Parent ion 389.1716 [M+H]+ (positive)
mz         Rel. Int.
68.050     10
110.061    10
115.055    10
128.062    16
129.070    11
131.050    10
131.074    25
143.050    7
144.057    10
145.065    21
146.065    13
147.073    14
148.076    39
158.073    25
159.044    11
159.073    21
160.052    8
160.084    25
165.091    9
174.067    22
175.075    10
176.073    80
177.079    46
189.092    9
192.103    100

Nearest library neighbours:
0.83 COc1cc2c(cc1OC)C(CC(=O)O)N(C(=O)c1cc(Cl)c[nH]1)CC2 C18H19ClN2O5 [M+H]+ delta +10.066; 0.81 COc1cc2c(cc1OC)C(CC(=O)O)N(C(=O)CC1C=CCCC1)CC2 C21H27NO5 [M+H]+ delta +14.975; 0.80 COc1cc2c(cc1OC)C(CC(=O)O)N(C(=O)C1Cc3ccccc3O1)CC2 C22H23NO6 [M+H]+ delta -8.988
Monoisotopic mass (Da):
388.1634
Possible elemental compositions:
C13H24N8O4S (+0.5 ppm), C20H24N2O6 (+2.3 ppm), C23H26ClFO2 (+9.8 ppm); 108 CHNOPSFCl formulas within 10 ppm
So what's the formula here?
C20H24N2O6
Connectivity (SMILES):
COc1cc2c(cc1OC)C(CC(=O)O)N(C(=O)Cc1c(C)noc1C)CC2
Instrument:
Bruker timsTOF Pro 2
Energy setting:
60 eV
Collision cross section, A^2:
195.8
